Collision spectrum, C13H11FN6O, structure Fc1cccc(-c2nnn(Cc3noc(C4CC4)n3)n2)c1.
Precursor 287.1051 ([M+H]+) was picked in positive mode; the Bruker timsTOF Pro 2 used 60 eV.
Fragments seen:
ms2:
  - [122.040, 100]
  - [95.030, 78]
  - [92.050, 25]
  - [75.023, 19]
  - [78.034, 7]
  - [137.051, 6]
  - [123.056, 5]
  - [124.057, 5]
  - [102.035, 5]
